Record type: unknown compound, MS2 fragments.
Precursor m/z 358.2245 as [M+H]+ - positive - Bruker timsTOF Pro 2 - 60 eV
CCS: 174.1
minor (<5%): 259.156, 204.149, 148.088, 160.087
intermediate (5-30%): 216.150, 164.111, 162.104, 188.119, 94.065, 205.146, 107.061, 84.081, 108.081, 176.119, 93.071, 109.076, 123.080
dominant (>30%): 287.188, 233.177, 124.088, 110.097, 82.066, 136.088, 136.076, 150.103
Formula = C19H27N5O2
Smiles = C(C)(=O)N1CC(C(=O)N2C3CCC2CN(c2cc(C)nc(C)n2)CC3)C1
